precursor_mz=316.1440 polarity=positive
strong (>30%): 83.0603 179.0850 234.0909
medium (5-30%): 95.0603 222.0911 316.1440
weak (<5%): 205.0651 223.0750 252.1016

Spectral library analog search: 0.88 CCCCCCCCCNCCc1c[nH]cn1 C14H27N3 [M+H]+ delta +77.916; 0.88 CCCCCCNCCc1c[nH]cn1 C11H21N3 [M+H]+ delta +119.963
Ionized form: [M+H]+
Formula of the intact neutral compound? C12H21N5O3S
Label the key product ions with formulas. 234.0909 C8H16N3O3S+, 179.0850 C6H15N2O2S+, 83.0603 C4H7N2+
Q: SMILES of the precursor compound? Cc1[nH]ncc1CNC(=O)N1CCCN(S(C)(=O)=O)CC1
Which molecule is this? 4-methanesulfonyl-N-[(3-methyl-1H-pyrazol-4-yl)methyl]-1,4-diazepane-1-carboxamide
Which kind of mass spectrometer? Orbitrap ID-X
Collision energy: NCE 15%
